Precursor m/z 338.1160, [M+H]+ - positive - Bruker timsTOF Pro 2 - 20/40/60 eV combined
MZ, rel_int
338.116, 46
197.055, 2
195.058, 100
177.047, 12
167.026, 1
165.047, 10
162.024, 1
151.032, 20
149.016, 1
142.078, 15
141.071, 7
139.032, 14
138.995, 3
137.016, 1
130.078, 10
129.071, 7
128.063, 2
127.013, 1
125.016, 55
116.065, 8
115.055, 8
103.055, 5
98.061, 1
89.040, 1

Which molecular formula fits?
C17H20ClNO4
Resolved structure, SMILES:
O=C(O)C1CCN(C(=O)C2(c3ccccc3Cl)CCOCC2)C1
